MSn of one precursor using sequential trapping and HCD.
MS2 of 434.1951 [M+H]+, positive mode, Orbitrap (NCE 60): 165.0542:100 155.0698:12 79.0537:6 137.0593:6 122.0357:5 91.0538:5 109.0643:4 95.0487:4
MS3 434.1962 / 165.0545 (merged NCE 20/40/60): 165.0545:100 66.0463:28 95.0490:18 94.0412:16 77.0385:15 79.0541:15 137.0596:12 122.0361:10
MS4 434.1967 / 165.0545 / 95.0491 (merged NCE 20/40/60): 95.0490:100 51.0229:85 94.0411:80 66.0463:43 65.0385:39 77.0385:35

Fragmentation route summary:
C26H28NO5+, minus C17H19NO2 gives C9H9O3+, minus C3H2O2 gives C6H7O+
Formula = C26H27NO5
Smiles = O(C)c1cc2c(cc1OC)CCN(C(=O)c1ccc(OC)c(OC)c1)C2c1ccccc1
